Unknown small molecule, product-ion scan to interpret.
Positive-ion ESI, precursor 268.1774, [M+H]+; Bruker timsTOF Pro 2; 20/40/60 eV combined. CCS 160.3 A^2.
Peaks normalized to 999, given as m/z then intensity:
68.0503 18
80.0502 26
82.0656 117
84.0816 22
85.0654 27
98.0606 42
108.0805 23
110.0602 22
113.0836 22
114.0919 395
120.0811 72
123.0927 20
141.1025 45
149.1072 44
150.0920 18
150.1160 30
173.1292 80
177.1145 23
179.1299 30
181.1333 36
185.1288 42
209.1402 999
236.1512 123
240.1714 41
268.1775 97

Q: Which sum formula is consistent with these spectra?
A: C12H21N5O2
Q: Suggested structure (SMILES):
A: CNC(=O)C1(COC)CCCN1Cc1cn(C)nn1
